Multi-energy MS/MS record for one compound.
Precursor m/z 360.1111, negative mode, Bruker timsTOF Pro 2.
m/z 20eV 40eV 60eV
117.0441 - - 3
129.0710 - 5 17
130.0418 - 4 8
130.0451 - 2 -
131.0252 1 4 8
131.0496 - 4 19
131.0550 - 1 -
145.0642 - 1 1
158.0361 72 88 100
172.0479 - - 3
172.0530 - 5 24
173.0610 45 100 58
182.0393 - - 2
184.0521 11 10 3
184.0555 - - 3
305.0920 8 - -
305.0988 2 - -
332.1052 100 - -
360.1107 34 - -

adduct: [M-H]-
formula: C19H15N5O3
smiles: Cc1ccc2c(=O)cc(C(=O)Nc3ccc(-n4ncnn4)cc3)oc2c1C
